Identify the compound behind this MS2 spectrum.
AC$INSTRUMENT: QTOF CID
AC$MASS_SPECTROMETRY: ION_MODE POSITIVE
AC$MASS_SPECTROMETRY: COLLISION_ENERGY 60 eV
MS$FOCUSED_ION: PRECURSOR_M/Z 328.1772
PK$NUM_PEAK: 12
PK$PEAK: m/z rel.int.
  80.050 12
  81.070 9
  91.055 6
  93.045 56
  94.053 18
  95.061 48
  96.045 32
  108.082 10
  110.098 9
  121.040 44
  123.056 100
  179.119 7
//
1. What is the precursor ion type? [M+H]+
2. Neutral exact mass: 327.1695
3. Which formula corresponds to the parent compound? C17H21N5O2
4. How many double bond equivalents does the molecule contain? 10
5. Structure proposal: CCc1nnc(C23CCCC2CN(C(=O)c2ccnnc2C)C3)o1
